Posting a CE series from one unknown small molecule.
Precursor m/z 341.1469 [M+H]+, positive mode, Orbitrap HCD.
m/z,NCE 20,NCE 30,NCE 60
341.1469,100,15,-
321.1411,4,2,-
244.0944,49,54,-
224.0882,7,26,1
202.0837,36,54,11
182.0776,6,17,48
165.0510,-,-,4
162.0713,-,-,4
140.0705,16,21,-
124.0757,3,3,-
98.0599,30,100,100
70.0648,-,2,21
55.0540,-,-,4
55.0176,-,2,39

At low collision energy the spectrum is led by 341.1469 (C17H20F3N2O2+); at high energy, 98.0599 (C5H8NO+) takes over.
1. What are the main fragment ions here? 244.0944 C12H13F3NO+, 224.0882 C12H12F2NO+, 202.0837 C10H11F3N+, 182.0776 C10H10F2N+, 140.0705 C7H10NO2+, 98.0599 C5H8NO+, 70.0648 C4H8N+, 55.0176 C3H3O+
2. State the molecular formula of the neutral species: C17H19F3N2O2
3. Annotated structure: O=C1CCCC(CC(=O)N2CCc3cccc(C(F)(F)F)c3C2)N1
